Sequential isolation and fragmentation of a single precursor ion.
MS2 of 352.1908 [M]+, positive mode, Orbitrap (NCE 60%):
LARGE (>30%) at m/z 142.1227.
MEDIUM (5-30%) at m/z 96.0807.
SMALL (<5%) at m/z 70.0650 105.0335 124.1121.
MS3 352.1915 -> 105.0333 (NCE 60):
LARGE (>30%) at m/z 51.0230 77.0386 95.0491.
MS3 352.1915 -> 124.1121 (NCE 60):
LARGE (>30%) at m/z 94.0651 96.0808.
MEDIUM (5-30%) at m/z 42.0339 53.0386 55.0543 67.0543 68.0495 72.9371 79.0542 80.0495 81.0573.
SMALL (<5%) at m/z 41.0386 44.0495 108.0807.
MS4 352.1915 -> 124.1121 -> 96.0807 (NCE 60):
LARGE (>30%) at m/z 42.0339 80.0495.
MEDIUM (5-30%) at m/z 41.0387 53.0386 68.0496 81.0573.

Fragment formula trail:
C22H26NO3+ -(C15H21NO2)-> C7H5O+
C22H26NO3+ -(C14H12O3)-> C8H14N+ -(C2H4)-> C6H10N+
Question: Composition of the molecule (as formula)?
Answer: C22H26NO3+
Question: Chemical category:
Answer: Benzenoids > Benzene and substituted derivatives > Diphenylmethanes
Question: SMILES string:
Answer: C[N+]12CCC(CC1)C(OC(=O)C(O)(c1ccccc1)c1ccccc1)C2
